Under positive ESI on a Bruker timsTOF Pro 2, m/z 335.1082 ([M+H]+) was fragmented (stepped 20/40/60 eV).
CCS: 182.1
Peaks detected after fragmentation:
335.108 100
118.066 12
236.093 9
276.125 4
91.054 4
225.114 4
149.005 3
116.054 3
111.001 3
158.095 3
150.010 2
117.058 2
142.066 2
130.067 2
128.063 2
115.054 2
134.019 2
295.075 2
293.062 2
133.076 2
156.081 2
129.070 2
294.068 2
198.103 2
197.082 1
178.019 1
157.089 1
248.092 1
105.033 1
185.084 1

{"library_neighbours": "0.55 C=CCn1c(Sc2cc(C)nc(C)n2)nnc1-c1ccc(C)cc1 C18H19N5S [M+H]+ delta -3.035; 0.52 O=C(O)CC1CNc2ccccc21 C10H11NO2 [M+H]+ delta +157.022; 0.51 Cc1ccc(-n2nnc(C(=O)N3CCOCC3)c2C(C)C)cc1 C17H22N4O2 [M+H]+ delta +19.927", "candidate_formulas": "C17H14N6S (+2.6 ppm), C13H22N2O4S2 (-3.5 ppm), C11H21F3N2O2S2 (+3.8 ppm), C14H18N6S2 (-7.5 ppm); 88 CHNOPSFCl formulas within 10 ppm", "formula": "C17H14N6S", "groups": "nitrile; benzene ring; pyrimidine", "smiles": "C=CCn1c(Sc2cc(C#N)ncn2)nnc1-c1ccc(C)cc1", "name": "6-{[5-(4-methylphenyl)-4-(prop-2-en-1-yl)-4H-1,2,4-triazol-3-yl]sulfanyl}pyrimidine-4-carbonitrile"}
